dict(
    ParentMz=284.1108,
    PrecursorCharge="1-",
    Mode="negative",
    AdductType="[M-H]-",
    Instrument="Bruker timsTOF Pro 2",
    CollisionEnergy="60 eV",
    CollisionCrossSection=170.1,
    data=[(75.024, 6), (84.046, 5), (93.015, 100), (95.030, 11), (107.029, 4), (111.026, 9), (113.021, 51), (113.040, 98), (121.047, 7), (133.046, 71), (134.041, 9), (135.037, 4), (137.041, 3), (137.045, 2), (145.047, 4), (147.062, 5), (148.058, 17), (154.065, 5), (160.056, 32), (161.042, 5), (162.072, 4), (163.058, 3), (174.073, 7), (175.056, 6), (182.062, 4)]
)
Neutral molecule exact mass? 285.1176
Composition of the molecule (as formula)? C14H17F2NO3
Resolved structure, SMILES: CC(O)(CN1CCC(c2c(F)cccc2F)C1)C(=O)O
Name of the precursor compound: 3-[3-(2,6-difluorophenyl)pyrrolidin-1-yl]-2-hydroxy-2-methylpropanoic acid
